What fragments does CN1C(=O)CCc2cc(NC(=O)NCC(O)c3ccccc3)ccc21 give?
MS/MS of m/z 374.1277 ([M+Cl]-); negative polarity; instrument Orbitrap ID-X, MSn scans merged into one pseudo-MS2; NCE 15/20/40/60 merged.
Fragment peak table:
41.998:44 61.988:100 81.046:6 124.052:3 134.061:12 138.067:2 160.065:6 162.056:61 311.114:14 338.151:36 374.128:78
